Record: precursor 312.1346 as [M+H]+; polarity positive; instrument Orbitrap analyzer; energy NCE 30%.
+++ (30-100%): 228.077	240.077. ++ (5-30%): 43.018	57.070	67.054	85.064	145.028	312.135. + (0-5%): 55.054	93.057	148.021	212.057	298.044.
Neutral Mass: 311.1270
Precursor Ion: C17H18N3O3+
Diagnostic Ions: 57.070 = butyl cation
Formula: C17H17N3O3
Rdbe: 11
Groups: amide, benzene ring, furan, pyrazole
Smiles: O=C(Nc1cnn(C2CCOCC2)c1)c1cc2ccccc2o1
